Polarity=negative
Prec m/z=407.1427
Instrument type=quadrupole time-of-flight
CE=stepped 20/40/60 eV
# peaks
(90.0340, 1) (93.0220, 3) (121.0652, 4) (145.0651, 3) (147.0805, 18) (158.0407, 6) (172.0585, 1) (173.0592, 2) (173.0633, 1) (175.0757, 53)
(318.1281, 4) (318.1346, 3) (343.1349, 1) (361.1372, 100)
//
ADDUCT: [M+HCOO]-
FORMULA: C19H20F2N2O3
SMILES: Cc1cc2c(cc1C)OC(C(=O)NCc1ccnc(OCC(F)F)c1)C2
